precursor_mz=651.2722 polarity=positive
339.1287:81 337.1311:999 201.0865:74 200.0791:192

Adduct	[2M+Na]+
Neutral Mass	314.1413
Formula	C13H22N4O3S
Fragments	200.0791 C9H11N3NaO+
Rdbe	5
Smiles	CCN(CC)S(=O)(=O)N(C)CC(=O)Nc1ccc(C)cn1
Instrument	Bruker timsTOF Pro 2
Collision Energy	20/40/60 eV combined
Ccs	248.1
